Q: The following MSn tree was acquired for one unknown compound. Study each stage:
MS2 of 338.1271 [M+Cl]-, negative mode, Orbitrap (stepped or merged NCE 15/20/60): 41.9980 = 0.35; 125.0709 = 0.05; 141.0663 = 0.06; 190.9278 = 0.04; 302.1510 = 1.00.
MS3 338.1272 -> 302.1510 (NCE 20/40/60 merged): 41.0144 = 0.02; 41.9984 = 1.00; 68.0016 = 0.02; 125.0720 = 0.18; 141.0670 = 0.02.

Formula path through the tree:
C16H21ClN3O3- -(ClH)-> C16H20N3O3-
Question: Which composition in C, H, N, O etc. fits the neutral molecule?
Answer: C16H21N3O3
Question: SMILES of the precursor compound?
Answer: CCCCC(=O)Nc1nonc1-c1ccc(OCC)c(C)c1
